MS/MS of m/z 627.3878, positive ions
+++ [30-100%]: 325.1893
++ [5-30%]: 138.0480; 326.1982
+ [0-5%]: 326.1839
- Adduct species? [2M+Na]+
- Assigned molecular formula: C18H26N2O2
- Which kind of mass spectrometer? Bruker timsTOF Pro 2
- Collision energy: 60 eV
- Collision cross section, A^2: 248.9
